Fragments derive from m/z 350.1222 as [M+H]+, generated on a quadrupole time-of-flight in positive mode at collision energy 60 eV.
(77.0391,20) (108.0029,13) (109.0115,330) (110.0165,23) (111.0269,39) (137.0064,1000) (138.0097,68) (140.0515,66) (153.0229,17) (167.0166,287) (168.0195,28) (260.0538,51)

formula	C18H20FNO3S
smiles	COc1ccc(N(C(=O)c2cc3c(s2)CCOC3)C(C)C)cc1F
